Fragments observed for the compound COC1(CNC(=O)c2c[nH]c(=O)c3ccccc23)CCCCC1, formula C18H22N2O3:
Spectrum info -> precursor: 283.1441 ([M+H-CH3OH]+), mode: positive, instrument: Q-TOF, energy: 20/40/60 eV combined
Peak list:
MAJOR, over 30%: 172.040 [C10H6NO2+] 283.145 [C17H19N2O2+]. MODERATE, 5 to 30%: 89.040 95.086 [C7H11+] 112.113 [C7H14N+] 144.045 [C9H6NO+] 189.066 [C10H9N2O2+]. MINOR, up to 5%: 116.050 [C8H6N+] 117.034 128.051 [C9H6N+] 146.060 [C9H8NO+].
